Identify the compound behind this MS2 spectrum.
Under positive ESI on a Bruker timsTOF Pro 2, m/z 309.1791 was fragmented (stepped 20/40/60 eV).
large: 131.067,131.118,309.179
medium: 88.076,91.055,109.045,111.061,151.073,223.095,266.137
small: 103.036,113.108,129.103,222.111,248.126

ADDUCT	[M+H]+
FORMULA	C14H23F3N2O2
SMILES	O=C(C1CCCC(C(F)(F)F)C1)N1CCN(CCO)CC1
